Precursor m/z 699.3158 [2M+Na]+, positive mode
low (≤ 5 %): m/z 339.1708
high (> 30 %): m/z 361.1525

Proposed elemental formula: C20H22N2O3. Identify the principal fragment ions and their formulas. 361.1525 C20H22N2NaO3+. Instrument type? Bruker timsTOF Pro 2. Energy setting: 20 eV. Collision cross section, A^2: 261.5.
